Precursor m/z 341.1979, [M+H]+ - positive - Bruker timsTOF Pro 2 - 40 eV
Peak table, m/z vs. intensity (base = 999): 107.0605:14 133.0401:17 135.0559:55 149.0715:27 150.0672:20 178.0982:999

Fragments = 178.0982 C9H12N3O+, 135.0559 C7H7N2O+
Formula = C19H24N4O2
Smiles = CCNC(=O)c1ccc(NCC(=O)Nc2c(C)cc(C)cc2C)nc1
Name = N-ethyl-6-({[(2,4,6-trimethylphenyl)carbamoyl]methyl}amino)pyridine-3-carboxamide
